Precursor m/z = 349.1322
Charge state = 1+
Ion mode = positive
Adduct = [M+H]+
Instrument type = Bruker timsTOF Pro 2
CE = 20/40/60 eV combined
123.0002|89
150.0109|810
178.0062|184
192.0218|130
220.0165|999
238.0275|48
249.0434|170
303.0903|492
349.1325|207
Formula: C18H21ClN2O3
Groups: amide; benzene ring; piperidine; aryl chloride
Smiles: CCOC1CCN(C(=O)c2nc(-c3ccc(Cl)cc3)oc2C)CC1
Name: 1-[2-(4-chlorophenyl)-5-methyl-1,3-oxazole-4-carbonyl]-4-ethoxypiperidine
